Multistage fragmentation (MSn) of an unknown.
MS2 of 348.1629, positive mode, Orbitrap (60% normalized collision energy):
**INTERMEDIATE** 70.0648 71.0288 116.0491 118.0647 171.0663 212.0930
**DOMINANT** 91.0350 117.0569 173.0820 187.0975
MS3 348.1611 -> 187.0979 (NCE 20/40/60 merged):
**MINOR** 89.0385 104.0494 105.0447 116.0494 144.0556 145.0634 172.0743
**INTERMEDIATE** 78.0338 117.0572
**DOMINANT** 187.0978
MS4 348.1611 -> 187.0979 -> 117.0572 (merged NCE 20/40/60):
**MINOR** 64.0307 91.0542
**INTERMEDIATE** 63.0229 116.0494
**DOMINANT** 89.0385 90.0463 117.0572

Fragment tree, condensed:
C17H20F2N5O+ -(C7H9F2NO)-> C10H11N4+
{"adduct": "[M+H]+", "formula": "C17H19F2N5O", "smiles": "C=CCC(F)(F)C(=O)N1CCN(c2cc(-c3cccnc3)[nH]n2)CC1"}
